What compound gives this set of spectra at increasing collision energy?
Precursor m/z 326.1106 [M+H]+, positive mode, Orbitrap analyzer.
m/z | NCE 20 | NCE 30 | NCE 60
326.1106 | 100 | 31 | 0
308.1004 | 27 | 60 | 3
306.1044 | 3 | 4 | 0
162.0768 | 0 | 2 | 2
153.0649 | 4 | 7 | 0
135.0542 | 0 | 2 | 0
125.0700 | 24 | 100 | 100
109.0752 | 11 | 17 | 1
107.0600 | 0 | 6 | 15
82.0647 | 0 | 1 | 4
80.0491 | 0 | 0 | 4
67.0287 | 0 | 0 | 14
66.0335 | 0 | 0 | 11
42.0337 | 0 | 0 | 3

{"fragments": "308.1004 C15H13F3N3O+; 107.0600 C6H7N2+", "formula": "C15H14F3N3O2", "smiles": "COc1ccc(C(F)(F)F)cc1NC(=O)c1nc(C)cc(C)n1", "name": "N-[2-Methoxy-5-(trifluoromethyl)phenyl]-4,6-dimethylpyrimidine-2-carboxamide"}
